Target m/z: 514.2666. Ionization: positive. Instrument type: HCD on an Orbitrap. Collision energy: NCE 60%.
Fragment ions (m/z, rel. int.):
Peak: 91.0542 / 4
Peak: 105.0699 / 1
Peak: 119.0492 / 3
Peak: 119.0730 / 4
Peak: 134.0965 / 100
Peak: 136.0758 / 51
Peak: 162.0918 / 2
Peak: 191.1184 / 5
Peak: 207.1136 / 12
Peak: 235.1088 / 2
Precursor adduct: [M+H]+. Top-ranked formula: C26H35N5O6. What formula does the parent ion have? C26H36N5O6+. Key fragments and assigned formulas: 207.1136 C11H15N2O2+, 191.1184 C11H15N2O+, 136.0758 C8H10NO+, 134.0965 C9H12N+, 119.0730 C8H9N+. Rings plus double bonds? 12. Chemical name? DAMGO. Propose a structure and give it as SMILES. CC(NC(=O)C(N)Cc1ccc(O)cc1)C(=O)NCC(=O)N(C)C(Cc1ccccc1)C(=O)NCCO.
